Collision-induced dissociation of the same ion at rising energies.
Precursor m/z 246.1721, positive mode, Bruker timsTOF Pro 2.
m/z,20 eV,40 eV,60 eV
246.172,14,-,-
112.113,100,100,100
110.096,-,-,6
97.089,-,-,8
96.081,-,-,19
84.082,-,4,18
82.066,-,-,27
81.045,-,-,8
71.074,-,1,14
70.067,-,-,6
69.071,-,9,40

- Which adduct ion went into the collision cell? [M+H]+
- Product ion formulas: 112.113 C7H14N+, 96.081 C6H10N+, 84.082 C5H10N+, 82.066 C5H8N+, 71.074 C4H9N+, 69.071 C5H9+
- Write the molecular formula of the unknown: C13H19N5
- Resolved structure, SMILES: CC1CC(N(C)c2nccc(C#N)n2)CCN1C
